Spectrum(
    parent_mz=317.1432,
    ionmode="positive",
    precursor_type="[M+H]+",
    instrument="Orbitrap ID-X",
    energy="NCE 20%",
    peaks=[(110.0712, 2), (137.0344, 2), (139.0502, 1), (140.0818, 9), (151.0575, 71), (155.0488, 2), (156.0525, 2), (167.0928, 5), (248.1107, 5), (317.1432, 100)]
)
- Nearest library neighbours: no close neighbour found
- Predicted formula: C16H20N4OS
- What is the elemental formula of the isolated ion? C16H21N4OS+
- Which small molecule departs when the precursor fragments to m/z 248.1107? C2H3N3
- Deduced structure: O=C(N1CC(Cn2cncn2)C1)C1(c2cccs2)CCCC1
